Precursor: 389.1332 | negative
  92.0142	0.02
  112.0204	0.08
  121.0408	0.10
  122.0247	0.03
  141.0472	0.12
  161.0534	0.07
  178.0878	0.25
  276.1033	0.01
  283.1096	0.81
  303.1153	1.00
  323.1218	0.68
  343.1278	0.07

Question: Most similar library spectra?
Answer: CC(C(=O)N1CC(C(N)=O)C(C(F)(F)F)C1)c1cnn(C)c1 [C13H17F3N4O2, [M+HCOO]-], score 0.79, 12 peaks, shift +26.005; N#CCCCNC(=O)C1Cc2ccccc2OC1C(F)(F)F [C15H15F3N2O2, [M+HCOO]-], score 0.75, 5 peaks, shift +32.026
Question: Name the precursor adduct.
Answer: [M+HCOO]-
Question: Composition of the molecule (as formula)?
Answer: C16H19F3N2O3
Question: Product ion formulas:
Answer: 343.1278 C16H18F3N2O3-; 323.1218 C16H17F2N2O3-; 303.1153 C16H16FN2O3-; 178.0878 C10H12NO2-; 161.0534 C6H7F2N2O-; 141.0472 C6H6FN2O-; 121.0408 C6H5N2O-; 112.0204 C5H3FNO-
Question: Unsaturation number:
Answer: 7
Question: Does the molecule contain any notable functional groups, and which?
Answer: amide, methoxy, benzene ring, pyrrolidine, trifluoromethyl
Question: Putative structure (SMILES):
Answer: COc1ccc(CCC(=O)N2CC(C(N)=O)C(C(F)(F)F)C2)cc1
Question: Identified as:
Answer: (3S,4S)-1-[3-(4-methoxyphenyl)propanoyl]-4-(trifluoromethyl)pyrrolidine-3-carboxamide
Question: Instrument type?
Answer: Bruker timsTOF Pro 2
Question: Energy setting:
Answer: 20 eV
Question: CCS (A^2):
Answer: 184.3
